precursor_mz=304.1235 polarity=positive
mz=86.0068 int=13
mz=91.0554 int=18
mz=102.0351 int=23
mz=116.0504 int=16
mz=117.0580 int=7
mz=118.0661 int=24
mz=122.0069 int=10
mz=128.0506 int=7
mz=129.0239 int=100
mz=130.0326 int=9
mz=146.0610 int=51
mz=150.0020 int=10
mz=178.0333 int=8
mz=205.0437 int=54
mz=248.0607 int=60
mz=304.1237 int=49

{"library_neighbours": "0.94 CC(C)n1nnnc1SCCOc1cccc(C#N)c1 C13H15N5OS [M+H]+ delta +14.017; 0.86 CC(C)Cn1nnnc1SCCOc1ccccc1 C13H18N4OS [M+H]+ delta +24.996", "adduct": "[M+H]+", "formula": "C14H17N5OS", "fragments": "248.0607 C10H10N5OS+, 178.0333 C9H8NOS+, 146.0610 C9H8NO+, 129.0239 C3H5N4S+, 118.0661 C8H8N+, 116.0504 C8H6N+, 102.0351 C7H4N+, 91.0554 C7H7+", "smiles": "CC(C)Cn1nnnc1SCCOc1cccc(C#N)c1", "name": "3-(2-{[1-(2-methylpropyl)-1H-1,2,3,4-tetrazol-5-yl]sulfanyl}ethoxy)benzonitrile", "instrument": "Bruker timsTOF Pro 2", "collision_energy": "stepped 20/40/60 eV", "ccs": "175.2"}
